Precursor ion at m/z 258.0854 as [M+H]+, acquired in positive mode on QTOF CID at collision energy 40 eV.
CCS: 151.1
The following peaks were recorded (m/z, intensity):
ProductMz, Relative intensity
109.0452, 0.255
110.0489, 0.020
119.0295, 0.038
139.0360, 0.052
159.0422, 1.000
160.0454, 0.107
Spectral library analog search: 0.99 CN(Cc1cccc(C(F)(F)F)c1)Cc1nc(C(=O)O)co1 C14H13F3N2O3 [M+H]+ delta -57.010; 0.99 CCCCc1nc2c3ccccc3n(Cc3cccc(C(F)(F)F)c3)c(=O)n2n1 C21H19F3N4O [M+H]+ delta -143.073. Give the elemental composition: C11H10F3N3O. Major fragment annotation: 159.0422 C8H6F3+, 119.0295 C8H4F+, 109.0452 C7H6F+. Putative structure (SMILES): c1(C)noc(NCc2cccc(C(F)(F)F)c2)n1.
